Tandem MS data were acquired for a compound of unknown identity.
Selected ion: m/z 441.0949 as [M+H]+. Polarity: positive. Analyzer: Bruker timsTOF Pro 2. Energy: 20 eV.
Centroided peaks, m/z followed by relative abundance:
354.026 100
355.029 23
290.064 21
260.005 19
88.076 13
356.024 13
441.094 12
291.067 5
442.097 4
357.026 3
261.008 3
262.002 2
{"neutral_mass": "440.0864", "fragments": "354.026 C18H12NO3S2+, 290.064 C18H12NOS+, 260.005 C9H10NO4S2+, 88.076 C4H10NO+", "formula": "C22H20N2O4S2", "rdbe": "14", "smiles": "O=C(Nc1ccc2c(c1)Cc1ccccc1-2)c1sccc1S(=O)(=O)N1CCOCC1"}
